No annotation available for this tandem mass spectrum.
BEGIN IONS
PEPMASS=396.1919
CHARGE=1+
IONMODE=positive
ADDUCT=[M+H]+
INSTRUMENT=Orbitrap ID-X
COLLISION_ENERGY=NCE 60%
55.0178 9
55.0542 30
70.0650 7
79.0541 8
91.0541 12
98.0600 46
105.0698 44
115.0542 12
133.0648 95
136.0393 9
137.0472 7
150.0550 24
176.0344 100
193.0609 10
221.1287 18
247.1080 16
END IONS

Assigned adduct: [M+H]+. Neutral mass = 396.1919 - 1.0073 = 395.1846 Da.
Candidate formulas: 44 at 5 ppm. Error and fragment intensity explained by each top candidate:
C22H25N3O4 +0.3 ppm, 100%
C17H26ClN7O2 +2.5 ppm, 100%
C19H26FN3O5 -2.6 ppm, 100%
C16H26N7O3P +2.9 ppm, 100%
C15H22FN9O3 +4.2 ppm, 100%
Candidate C22H25N3O4 preferred (+0.3 ppm, RDBE 12); candidates such as C17H26ClN7O2 achieve the same coverage only with more heteroatom kinds.
Fragment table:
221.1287 C12H17N2O2+, loss of C10H9NO2
176.0344 C9H6NO3+, loss of C13H20N2O
150.0550 C8H8NO2+, loss of C14H18N2O2
133.0648 C9H9O+, loss of C13H17N3O3
105.0698 C8H9+, loss of C14H17N3O4
98.0600 C5H8NO+, loss of C17H18N2O3
55.0542 C4H7+, loss of C18H19N3O4
Explained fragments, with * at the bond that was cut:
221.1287 *Nc1cc(C(=O)N2CCCC2)ccc1OC
176.0344 *C(=O)Nc1cc(C(*)=O)ccc1OC
133.0648 *C1c2ccccc2CC1O
98.0600 *C(=O)N1CCCC1
So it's COc1ccc(C(=O)N2CCCC2)cc1NC(=O)NC1c2ccccc2CC1O, which fits C22H25N3O4.
